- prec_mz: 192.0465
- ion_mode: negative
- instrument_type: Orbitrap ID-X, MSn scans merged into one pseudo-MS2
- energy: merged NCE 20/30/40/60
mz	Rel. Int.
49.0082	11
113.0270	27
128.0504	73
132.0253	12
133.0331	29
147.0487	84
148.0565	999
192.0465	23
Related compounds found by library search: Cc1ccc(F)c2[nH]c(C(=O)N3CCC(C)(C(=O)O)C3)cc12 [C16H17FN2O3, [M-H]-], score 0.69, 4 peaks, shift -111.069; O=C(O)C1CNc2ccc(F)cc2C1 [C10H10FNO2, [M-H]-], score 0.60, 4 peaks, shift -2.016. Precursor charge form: [M-H]-. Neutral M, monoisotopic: 193.0539. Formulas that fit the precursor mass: C10H8FNO2 (-0.7 ppm), C5H9ClFN5 (+3.8 ppm). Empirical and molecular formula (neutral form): C10H8FNO2. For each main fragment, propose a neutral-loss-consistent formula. 148.0565 C9H7FN-, 147.0487 C9H6FN-, 128.0504 C9H6N-. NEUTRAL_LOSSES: CO2 (carbon dioxide) to 148.0565. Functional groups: carboxylic acid; benzene ring; indole; aryl fluoride. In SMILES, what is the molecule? Cc1cc(F)cc2[nH]c(C(=O)O)cc12.
